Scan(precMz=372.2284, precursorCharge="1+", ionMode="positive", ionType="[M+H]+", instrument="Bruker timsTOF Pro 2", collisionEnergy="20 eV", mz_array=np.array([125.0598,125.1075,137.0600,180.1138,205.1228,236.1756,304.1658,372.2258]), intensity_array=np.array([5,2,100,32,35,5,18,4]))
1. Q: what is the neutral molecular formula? C21H29N3O3
2. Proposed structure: COc1cc(CNC(=O)NC2CCCCC2C#N)ccc1OC1CCCC1
